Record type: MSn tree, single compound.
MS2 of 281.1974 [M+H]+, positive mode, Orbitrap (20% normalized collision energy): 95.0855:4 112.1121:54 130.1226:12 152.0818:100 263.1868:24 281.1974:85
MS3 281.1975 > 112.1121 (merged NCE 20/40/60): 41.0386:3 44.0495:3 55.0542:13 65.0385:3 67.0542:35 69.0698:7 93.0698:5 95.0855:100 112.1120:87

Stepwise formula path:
C14H25N4O2+ -(C7H11N3O2)-> C7H14N+
1. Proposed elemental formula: C14H24N4O2
2. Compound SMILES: CCc1nn(C)cc1NC(=O)NCC1(O)CCCCC1
